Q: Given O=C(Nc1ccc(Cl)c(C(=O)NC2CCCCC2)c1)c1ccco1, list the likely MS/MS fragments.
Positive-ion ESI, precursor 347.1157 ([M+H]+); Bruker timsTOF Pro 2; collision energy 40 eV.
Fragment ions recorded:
major (>30%) | 248.012 [C12H7ClNO3+]
moderate (5-30%) | 95.013 [C5H3O2+]; 164.027 [C9H7ClN+]; 185.048; 192.021 [C10H7ClNO+]; 220.017 [C11H7ClNO2+]; 222.018 [C13H4NO3+]
